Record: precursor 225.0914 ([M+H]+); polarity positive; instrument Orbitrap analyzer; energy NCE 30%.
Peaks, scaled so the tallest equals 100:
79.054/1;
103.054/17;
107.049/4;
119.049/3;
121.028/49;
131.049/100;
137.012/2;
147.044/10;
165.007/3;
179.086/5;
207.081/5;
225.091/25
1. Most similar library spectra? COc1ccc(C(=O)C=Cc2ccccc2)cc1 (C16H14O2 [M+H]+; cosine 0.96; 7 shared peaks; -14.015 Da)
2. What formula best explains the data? C15H12O2
3. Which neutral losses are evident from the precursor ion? H2O (water) to 207.081, C6H6 (benzene) to 147.044
4. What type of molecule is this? Phenylpropanoids and polyketides > Linear 1,3-diarylpropanoids > Chalcones and dihydrochalcones
5. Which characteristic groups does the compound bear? ketone, phenol, benzene ring
6. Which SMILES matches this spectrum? O=C(C=Cc1ccccc1)c1ccc(O)cc1
7. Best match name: 4'-Hydroxychalcone
